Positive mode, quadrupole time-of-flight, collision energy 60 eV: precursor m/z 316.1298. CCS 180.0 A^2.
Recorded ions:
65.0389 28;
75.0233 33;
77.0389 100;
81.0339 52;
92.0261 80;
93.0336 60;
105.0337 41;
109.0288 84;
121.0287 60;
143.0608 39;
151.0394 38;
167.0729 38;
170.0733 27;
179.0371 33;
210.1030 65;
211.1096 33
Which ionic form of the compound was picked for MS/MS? [M+H]+. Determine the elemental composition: C16H17N3O4. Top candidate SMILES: Cc1c(C2CC2)n[nH]c1NC(=O)c1cccc(OCC(=O)O)c1. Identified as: 2-{3-[(3-cyclopropyl-4-methyl-1H-pyrazol-5-yl)carbamoyl]phenoxy}acetic acid.
